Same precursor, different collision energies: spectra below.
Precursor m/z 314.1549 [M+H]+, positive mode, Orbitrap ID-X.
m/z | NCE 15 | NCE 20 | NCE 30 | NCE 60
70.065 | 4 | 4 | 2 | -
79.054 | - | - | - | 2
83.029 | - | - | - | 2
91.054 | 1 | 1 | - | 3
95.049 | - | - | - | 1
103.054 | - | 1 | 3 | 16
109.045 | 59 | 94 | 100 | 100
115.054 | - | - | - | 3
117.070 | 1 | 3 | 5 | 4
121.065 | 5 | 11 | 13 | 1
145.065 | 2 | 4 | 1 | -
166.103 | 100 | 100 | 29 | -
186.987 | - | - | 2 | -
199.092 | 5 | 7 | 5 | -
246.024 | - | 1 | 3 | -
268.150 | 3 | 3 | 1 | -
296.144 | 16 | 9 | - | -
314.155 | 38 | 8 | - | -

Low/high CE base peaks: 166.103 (C10H13FN+) / 109.045 (C7H6F+).
What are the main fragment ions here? 296.144 C19H19FNO+, 166.103 C10H13FN+, 121.065 C8H9O+, 109.045 C7H6F+, 103.054 C8H7+
What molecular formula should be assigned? C19H20FNO2
Output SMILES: O=C(C(CO)c1ccccc1)N(Cc1ccccc1F)C1CC1
